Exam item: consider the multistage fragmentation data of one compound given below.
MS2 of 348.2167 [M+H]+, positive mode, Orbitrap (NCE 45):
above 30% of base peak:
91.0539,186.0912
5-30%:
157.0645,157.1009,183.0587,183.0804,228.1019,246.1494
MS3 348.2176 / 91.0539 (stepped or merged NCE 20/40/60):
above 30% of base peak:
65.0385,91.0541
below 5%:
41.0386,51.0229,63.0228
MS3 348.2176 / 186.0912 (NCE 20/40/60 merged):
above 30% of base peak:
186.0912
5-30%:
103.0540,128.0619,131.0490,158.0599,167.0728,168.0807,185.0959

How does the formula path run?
C20H30NO4+, minus C13H23NO4 gives C7H7+
C20H30NO4+, minus C8H18O3 gives C12H12NO+
{"formula": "C20H29NO4", "smiles": "CCOC(=O)C1(Cc2ccccc2)CCCN(C(=O)OC(C)(C)C)C1"}
